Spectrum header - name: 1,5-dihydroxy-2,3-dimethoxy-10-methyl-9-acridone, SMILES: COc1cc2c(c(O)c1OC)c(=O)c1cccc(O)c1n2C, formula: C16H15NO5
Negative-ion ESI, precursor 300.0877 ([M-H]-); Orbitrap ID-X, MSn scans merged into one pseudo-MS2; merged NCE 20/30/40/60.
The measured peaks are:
{144.0454 7; 155.0376 7; 168.0453 10; 183.0322 16; 196.0399 5; 197.0477 10; 198.0555 33; 199.0270 4; 200.0348 7; 212.0347 5; 224.0346 6; 227.0217 9; 240.0293 8; 241.0371 19; 242.0449 52; 255.0162 15; 268.0238 9; 270.0392 100; 285.0626 51; 300.0860 50}
